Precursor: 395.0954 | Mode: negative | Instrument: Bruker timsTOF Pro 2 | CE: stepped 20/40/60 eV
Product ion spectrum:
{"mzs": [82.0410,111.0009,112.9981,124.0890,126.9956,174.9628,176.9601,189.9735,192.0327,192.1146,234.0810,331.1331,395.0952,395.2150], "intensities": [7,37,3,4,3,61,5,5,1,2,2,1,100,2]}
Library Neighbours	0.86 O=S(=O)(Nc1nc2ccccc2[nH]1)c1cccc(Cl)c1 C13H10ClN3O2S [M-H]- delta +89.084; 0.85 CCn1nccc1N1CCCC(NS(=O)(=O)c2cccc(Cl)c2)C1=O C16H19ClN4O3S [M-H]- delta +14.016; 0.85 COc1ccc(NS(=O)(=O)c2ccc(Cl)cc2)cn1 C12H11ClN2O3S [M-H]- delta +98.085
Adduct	[M-H]-
Neutral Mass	396.1023
Formula	C17H21ClN4O3S
Groups	amide, sulfonamide, benzene ring, pyrrolidine, pyrazole, aryl chloride
Smiles	CC(C)n1nccc1NC(=O)C1CCCN1S(=O)(=O)c1ccc(Cl)cc1
